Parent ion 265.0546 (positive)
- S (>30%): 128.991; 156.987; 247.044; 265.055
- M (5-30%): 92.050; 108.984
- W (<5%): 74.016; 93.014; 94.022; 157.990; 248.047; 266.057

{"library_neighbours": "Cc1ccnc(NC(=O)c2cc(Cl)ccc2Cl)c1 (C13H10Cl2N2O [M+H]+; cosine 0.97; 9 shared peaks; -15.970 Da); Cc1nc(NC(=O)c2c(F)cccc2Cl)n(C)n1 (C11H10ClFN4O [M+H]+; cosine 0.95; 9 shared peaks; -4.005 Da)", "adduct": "[M+H]+", "candidate_formulas": "C13H10ClFN2O (+2.9 ppm), C16H9ClN2 (+7.2 ppm), C6H4F4N8 (-8.3 ppm), C6H7ClF2N8 (+8.7 ppm); 37 CHNOPSFCl formulas within 10 ppm", "formula": "C13H10ClFN2O", "fragments": "247.044 C13H9ClFN2+, 156.987 C7H3ClFO+, 128.991 C6H3ClF+, 108.984 C6H2Cl+", "smiles": "c1cccc(CNC(=O)c2ccc(Cl)cc2F)n1", "instrument": "Bruker timsTOF Pro 2", "collision_energy": "20/40/60 eV combined", "ccs": "155.2"}
